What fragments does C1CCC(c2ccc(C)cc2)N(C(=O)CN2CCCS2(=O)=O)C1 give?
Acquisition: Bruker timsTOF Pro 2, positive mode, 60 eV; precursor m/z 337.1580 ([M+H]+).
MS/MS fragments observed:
{"mz": [70.066, 77.039, 79.055, 91.055, 103.055, 105.071, 115.054, 116.062, 129.071, 131.086, 134.028, 144.094], "intensity": [6, 7, 7, 5, 9, 61, 4, 5, 13, 12, 100, 10]}
Collision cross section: 179.5
